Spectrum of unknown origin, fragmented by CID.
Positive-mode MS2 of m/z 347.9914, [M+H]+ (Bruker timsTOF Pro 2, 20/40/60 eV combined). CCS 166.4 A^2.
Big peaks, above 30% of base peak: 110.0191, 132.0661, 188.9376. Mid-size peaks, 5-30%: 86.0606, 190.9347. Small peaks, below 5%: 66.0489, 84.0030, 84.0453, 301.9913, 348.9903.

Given [M+H]+, one obtains M = 347.9914 - 1.0073 = 346.9841 Da.
Allowing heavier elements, C12H14BrNO4S fits at +4.1 ppm (RDBE 6).
Fragment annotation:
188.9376 C6H6BrS+, loss of C6H9NO4
132.0661 C5H10NO3+, loss of C7H5BrOS
110.0191 C6H6S+, loss of C6H9BrNO4
86.0606 C4H8NO+, loss of C8H7BrO3S
84.0030 C4H4S+, loss of C8H11BrNO4
Candidate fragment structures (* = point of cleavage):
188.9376 *C(C)c1ccc(Br)s1
132.0661 *N1CCOCC1C(=O)O
110.0191 *c1ccc(C(*)C)s1
86.0606 *C1COCCN1*
The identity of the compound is CC(C(=O)N1CCOCC1C(=O)O)c1ccc(Br)s1, formula C12H14BrNO4S.
